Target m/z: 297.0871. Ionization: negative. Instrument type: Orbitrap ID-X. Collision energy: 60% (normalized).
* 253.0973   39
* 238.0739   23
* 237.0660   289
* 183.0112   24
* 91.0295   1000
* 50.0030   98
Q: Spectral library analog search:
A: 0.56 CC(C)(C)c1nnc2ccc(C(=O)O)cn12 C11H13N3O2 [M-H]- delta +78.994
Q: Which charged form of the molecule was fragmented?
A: [M-H]-
Q: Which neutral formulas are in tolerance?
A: C11H14F4N2O3 (+1.1 ppm), C13H18ClF3O2 (-1.2 ppm), C16H14N2O4 (-3.3 ppm); 23 CHNOPSFCl formulas within 5 ppm
Q: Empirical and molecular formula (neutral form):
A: C16H14N2O4
Q: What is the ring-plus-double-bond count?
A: 11
Q: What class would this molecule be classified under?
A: Organoheterocyclic compounds > Benzopyrans > 1-benzopyrans
Q: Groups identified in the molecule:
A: carboxylic acid, benzene ring, pyridine
Q: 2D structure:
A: CC(C)c1ccc2oc3nc(N)c(C(=O)O)cc3c(=O)c2c1
Q: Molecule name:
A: amlexanox
